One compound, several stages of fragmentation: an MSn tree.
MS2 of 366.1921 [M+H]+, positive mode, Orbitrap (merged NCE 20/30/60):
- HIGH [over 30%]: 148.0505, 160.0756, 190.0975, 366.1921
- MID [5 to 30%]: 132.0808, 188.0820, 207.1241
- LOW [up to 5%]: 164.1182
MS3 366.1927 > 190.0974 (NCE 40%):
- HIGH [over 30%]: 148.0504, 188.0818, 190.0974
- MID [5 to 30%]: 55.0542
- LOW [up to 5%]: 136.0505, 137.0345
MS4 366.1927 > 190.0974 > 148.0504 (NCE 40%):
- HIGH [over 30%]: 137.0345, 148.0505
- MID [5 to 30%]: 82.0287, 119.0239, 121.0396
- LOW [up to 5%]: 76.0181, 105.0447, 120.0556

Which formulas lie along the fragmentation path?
C20H24N5O2+ -(C10H12N2O)-> C10H12N3O+ -(C3H6)-> C7H6N3O+
{"formula": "C20H23N5O2", "smiles": "O=C(Nc1ccc(N2CCCC2)nc1)NC1CC(=O)N(c2ccccc2)C1"}
